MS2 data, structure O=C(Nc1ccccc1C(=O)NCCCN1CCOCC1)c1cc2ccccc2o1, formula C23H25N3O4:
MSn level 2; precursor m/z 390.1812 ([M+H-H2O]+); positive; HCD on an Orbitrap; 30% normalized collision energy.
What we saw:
# s (over 30%)
128.106	303.112
# m (5 to 30%)
126.091	390.181
# w (up to 5%)
275.081
